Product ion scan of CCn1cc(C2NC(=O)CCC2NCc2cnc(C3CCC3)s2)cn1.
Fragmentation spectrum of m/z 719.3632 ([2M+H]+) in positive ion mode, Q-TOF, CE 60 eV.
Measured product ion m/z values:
109.074 (0.06) 118.066 (0.05) 119.072 (0.08) 124.021 (0.11) 135.026 (0.32) 140.054 (0.09) 152.053 (1.00) 192.113 (0.25) 248.122 (0.39) 277.149 (0.06)
Collision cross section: 260.2
